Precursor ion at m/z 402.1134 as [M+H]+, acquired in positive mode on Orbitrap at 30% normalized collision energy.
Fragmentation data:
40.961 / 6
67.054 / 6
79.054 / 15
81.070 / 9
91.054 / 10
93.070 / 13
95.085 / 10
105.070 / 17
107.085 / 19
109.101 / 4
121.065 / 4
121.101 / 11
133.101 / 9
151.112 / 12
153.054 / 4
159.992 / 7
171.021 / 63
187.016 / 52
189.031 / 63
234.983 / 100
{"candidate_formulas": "C14H14F3N7O4 (+0.5 ppm), C18H24ClNO5S (-0.6 ppm), C11H19Cl2F2N9O (+0.9 ppm), C10H21FN7O5PS (+3.7 ppm); 86 CHNOPSFCl formulas within 5 ppm", "formula": "C18H24ClNO5S", "groups": "methoxy; sulfonamide; benzene ring; aryl chloride", "name": "2-(2-chloro-4,5-dimethoxybenzenesulfonyl)-1-cyclopropyl-7-oxa-2-azaspiro[3.5]nonane", "smiles": "COc1cc(Cl)c(S(=O)(=O)N2CC3(CCOCC3)C2C2CC2)cc1OC"}
